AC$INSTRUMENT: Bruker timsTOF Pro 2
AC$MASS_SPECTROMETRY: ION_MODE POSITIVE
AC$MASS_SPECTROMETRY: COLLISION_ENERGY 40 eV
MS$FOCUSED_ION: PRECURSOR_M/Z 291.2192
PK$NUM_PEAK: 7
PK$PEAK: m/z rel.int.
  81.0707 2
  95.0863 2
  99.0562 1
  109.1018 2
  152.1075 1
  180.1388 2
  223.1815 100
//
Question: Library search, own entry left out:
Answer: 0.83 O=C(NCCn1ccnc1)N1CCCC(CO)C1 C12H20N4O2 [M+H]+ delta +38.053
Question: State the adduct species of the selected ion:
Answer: [M+H]+
Question: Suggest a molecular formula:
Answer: C16H26N4O
Question: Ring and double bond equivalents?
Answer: 6
Question: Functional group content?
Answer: urea, piperidine, imidazole
Question: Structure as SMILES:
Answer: O=C(NCCn1ccnc1)N1CCC2(CCCCC2)CC1
